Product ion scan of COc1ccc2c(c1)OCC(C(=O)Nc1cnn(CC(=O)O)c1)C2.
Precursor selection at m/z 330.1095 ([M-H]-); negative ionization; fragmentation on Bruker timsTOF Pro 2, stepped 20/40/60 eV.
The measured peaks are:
96.056 94 C4H6N3-
108.022 77 C4H2N3O-
108.056 83 C5H6N3-
133.030 266 C8H5O2-
148.052 153 C7H6N3O-
149.061 79 C9H9O2-
150.067 217 C7H8N3O-
162.032 72 C7H4N3O2-
163.076 206 C10H11O2-
177.056 999 C10H9O3-
206.082 127 C11H12NO3-
241.098 236 C14H13N2O2-
259.109 174
269.093 229 C15H13N2O3-
286.119 630 C15H16N3O3-
330.109 591 C16H16N3O5-
CCS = 182.0
